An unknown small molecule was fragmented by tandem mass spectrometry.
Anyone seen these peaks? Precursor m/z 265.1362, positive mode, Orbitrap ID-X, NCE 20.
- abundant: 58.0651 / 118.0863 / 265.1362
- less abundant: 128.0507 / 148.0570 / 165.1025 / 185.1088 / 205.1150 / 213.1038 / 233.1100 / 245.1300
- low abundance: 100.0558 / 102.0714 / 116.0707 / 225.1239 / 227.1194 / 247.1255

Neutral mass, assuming [M+H]+: 265.1362 - 1.0073 = 264.1289 Da.
Formula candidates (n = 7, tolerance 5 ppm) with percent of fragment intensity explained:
C12H22FO3P -0.5 ppm, 24%
C11H18F2N2O3 +1.4 ppm, 87%
C14H20N2OS -2.7 ppm, 26%
C7H17FN8S +3.1 ppm, 30%
Checked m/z 118.0863 again - fits C5H12NO2+ under C11H18F2N2O3, nothing fits under C7H17FN8S.
The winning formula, C11H18F2N2O3, shows a +1.4 ppm deviation and RDBE 3.
Assigned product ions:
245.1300 C11H18FN2O3+, loss of hydrogen fluoride (FH)
213.1038 C10H14FN2O2+, loss of CH5FO
205.1150 C9H15F2N2O+, loss of C2H4O2
185.1088 C9H14FN2O+, loss of C2H5FO2
165.1025 C9H13N2O+, loss of C2H6F2O2
148.0570 C6H8F2NO+, loss of C5H11NO2
128.0507 C6H7FNO+, loss of C5H12FNO2
118.0863 C5H12NO2+, loss of C6H7F2NO
58.0651 C3H8N+, loss of C8H11F2NO3
Formula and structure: C11H18F2N2O3; C(=O)(OC)C(CC)NC(=O)C1CCNCC1(F)F
